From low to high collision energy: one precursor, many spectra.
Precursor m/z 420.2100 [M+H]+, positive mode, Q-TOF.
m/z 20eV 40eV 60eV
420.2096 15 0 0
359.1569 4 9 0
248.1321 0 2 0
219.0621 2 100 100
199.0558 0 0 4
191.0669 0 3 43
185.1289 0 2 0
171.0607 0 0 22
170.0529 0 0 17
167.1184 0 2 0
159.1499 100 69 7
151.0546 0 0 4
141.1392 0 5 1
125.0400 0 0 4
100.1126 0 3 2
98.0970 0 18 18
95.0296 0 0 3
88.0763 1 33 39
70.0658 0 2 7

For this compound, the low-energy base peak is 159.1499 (C8H19N2O+) and the high-energy base peak is 219.0621 (C13H9F2O+).
1. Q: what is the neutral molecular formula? C22H27F2N3O3
2. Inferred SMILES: CC1(C)CN(C(=O)NCc2ccc(Oc3ccccc3F)c(F)c2)CCN1CCO
3. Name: N-{[3-fluoro-4-(2-fluorophenoxy)phenyl]methyl}-4-(2-hydroxyethyl)-3,3-dimethylpiperazine-1-carboxamide
